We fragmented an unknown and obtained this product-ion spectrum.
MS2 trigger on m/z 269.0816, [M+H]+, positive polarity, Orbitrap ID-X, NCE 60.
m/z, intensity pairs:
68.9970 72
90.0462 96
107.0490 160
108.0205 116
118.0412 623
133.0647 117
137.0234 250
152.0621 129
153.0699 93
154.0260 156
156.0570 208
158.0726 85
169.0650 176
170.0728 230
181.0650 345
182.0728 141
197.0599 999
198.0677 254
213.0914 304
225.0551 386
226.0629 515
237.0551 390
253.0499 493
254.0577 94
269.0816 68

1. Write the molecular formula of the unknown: C16H12O4
2. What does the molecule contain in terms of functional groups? phenol; methoxy; benzene ring
3. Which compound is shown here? formononetin
4. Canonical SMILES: COc1ccc(-c2coc3cc(O)ccc3c2=O)cc1
